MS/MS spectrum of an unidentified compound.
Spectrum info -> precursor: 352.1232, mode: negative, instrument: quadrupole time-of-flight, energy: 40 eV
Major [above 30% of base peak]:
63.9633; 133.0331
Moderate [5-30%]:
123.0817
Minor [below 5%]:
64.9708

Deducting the [M-H]- adduct from the precursor gives 352.1232 + 1.0073 = 353.1305 Da.
formula_candidates=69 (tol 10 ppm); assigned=C17H23NO5S; error=+2.2 ppm; rdbe=7
Product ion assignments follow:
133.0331 C5H9O2S-, loss of C12H13NO3
123.0817 C8H11O-, loss of C9H11NO4S
64.9708 HO2S-, loss of C17H21NO3
63.9633 O2S-, loss of C17H22NO3
Q: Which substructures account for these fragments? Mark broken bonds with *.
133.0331 *S(=O)(=O)C1CCCC1
Answer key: 3-(cyclopentanesulfonyl)-N-(3,4-dihydro-2H-1,5-benzodioxepin-7-yl)propanamide (C17H23NO5S); SMILES O=C(CCS(=O)(=O)C1CCCC1)Nc1ccc2c(c1)OCCCO2
